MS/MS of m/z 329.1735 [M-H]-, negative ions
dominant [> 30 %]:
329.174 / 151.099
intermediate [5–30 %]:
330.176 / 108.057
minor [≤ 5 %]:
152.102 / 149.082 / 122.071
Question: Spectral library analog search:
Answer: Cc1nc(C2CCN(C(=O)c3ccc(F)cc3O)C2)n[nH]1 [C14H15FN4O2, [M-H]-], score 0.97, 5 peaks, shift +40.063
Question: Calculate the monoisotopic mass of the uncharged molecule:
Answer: 330.1804
Question: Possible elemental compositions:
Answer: C16H22N6O2 (+1.1 ppm), C9H27FN8S2 (+7.2 ppm), C17H31O2PS (+7.7 ppm); 36 CHNOPSFCl formulas within 10 ppm
Question: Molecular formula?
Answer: C16H22N6O2
Question: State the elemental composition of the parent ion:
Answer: C16H21N6O2-
Question: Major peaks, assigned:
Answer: 151.099 C7H11N4-; 108.057 C5H6N3-
Question: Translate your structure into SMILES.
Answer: Cc1nc(C2CCN(C(=O)c3c[nH]nc3C3CCOCC3)C2)n[nH]1
Question: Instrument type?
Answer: Bruker timsTOF Pro 2
Question: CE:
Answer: stepped 20/40/60 eV
Question: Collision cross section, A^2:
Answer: 193.8
